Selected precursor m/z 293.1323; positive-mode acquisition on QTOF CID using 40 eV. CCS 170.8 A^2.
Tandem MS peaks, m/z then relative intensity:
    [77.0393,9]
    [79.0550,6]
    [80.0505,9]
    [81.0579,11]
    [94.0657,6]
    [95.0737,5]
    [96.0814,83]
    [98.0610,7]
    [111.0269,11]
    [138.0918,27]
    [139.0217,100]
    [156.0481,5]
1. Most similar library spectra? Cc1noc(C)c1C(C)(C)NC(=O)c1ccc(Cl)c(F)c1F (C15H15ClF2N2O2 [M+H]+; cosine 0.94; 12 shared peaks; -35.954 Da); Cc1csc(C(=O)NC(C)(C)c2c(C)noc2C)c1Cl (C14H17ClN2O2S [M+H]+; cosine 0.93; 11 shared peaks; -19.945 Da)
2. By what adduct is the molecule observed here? [M+H]+
3. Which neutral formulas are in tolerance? C15H20N2O2S (+1.6 ppm), C12H19ClF2N4 (-5.5 ppm), C13H19F3N2S (+10.0 ppm); 31 CHNOPSFCl formulas within 10 ppm
4. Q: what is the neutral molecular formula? C15H20N2O2S
5. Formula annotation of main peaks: 139.0217 C7H7OS+, 138.0918 C8H12NO+, 111.0269 C6H7S+, 96.0814 C6H10N+, 80.0505 C5H6N+
6. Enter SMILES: CCc1ccsc1C(=O)NC(C)(C)c1c(C)noc1C
7. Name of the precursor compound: N-[2-(3,5-dimethyl-1,2-oxazol-4-yl)propan-2-yl]-3-ethylthiophene-2-carboxamide
